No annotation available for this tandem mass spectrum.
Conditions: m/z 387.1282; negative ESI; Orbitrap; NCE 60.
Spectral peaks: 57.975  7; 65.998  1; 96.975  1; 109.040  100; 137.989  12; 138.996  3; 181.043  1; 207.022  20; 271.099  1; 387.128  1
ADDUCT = [M-H]-
FORMULA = C19H21FN4O2S
SMILES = C1CN(C(=O)Cc2csc(NC(=O)C3CC3)n2)CCN1c1ccc(F)cc1
